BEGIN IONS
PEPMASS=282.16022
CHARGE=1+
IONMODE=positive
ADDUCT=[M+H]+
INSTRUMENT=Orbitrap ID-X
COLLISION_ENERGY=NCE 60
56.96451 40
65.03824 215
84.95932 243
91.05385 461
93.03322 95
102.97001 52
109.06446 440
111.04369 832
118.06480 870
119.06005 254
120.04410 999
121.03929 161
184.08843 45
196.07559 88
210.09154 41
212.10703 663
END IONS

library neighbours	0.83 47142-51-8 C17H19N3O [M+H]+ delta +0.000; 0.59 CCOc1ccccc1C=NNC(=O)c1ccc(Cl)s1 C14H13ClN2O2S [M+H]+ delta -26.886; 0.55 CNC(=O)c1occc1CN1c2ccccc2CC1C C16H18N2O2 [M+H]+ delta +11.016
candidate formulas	C17H19N3O (+0.5 ppm), C7H17F2N9O (+1.9 ppm), C9H23N5O3S (+2.8 ppm), C14H20FN3O2 (-3.6 ppm); 5 CHNOPSFCl formulas within 5 ppm
formula	C17H19N3O
precursor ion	C17H20N3O+
fragments	212.10703 C14H14NO+, 196.07559 C13H10NO+, 120.04410 C7H6NO+, 119.06005 C7H7N2+, 118.06480 C8H8N+, 93.03322 C6H5O+, 91.05385 C7H7+, 65.03824 C5H5+
rdbe	10
class	Organic nitrogen compounds > Organonitrogen compounds > Amines
smiles	Cc1ccc(N(CC2=NCCN2)c2cccc(O)c2)cc1
name	phentolamine
